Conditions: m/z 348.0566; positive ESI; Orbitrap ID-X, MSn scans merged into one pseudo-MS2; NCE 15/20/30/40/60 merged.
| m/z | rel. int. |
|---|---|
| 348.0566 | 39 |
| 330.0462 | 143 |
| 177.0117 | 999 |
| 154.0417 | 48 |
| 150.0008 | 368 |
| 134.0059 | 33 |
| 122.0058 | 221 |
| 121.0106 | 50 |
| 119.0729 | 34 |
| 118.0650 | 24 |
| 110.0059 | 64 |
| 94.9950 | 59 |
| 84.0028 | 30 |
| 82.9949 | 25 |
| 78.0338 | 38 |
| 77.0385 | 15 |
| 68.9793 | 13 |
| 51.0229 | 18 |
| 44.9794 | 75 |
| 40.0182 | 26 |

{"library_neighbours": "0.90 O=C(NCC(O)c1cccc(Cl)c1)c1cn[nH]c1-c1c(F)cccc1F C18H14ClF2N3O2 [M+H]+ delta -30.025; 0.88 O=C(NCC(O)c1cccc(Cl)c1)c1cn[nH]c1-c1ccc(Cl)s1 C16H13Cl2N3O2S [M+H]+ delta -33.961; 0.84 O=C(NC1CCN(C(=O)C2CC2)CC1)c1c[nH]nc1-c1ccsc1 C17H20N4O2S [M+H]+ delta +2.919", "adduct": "[M+H]+", "formula": "C16H14ClN3O2S", "fragments": "330.0462 C16H13ClN3OS+, 177.0117 C8H5N2OS+, 154.0417 C8H9ClN+", "smiles": "O=C(NCC(O)c1cccc(Cl)c1)c1cn[nH]c1-c1ccsc1"}
